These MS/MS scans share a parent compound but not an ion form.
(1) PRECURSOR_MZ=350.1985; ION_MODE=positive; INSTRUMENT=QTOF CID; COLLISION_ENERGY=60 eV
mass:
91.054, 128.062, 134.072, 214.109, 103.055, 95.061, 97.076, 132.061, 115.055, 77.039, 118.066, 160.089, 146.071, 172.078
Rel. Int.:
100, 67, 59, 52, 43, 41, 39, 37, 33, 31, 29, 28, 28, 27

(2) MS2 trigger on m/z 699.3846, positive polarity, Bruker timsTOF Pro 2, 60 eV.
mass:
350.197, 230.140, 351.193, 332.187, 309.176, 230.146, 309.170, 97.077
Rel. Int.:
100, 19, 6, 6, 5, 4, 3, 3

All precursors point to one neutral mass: 349.1912 from 350.1985 as [M+H]+, 349.1887 from 699.3846 as [2M+H]+.
What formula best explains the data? C20H23N5O. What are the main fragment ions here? from the [M+H]+ precursor, 214.109 C11H12N5+, 134.072 C7H8N3+, 128.062 C10H8+, 103.055 C8H7+, 91.054 C7H7+. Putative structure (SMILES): c1(C)cc(C)nn1-c1ccc(N2CC(C)OC(c3ccccc3)C2)nn1.
